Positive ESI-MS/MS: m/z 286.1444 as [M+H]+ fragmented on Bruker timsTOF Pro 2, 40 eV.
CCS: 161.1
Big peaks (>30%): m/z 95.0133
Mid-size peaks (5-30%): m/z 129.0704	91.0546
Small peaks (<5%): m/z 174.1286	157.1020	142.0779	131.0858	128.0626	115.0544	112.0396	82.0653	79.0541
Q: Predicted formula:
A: C17H19NO3
Q: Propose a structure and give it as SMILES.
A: O=C(c1ccoc1)N1CCCC1(CO)Cc1ccccc1
